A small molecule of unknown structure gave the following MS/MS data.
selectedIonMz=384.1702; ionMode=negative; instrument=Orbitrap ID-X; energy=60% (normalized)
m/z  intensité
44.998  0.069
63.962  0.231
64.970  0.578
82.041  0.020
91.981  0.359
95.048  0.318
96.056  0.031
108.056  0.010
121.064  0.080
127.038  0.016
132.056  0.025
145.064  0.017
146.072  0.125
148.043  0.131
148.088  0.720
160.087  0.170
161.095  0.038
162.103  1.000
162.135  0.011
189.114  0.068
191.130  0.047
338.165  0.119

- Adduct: [M+HCOO]-
- Suggest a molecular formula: C15H25N5O2S
- Suggested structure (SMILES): Cc1nc(C2CN(S(=O)(=O)N3CCCCC3)CC2C2CC2)n[nH]1
